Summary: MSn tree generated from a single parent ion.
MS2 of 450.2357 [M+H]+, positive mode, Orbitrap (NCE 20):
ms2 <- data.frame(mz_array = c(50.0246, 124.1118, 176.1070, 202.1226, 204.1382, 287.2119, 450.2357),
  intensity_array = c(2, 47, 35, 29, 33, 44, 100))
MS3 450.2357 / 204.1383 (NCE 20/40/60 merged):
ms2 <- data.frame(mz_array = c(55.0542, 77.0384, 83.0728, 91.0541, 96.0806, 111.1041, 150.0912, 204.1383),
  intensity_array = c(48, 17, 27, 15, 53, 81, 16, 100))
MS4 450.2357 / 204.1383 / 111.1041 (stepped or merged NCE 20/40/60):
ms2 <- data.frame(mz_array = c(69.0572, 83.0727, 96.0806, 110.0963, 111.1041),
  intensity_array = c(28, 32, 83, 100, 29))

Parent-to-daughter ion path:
C24H31F3N3O2+, minus C11H13F3N2O gives C13H18NO+, minus C6H5O gives C7H13N+
Based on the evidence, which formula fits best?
C24H30F3N3O2
Any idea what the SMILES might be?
FC(F)(F)c1ccc(OC2CCN(C3CCN(CCOc4ccccc4)CC3)CC2)nc1
